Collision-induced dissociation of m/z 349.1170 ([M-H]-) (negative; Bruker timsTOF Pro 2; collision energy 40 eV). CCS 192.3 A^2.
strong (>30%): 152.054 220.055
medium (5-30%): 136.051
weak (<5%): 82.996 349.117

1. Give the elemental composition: C16H22N4OS2
2. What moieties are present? urea, pyrrolidine, thiophene
3. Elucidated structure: CCC(CC)c1nnc(NC(=O)N2CCCC2c2cccs2)s1
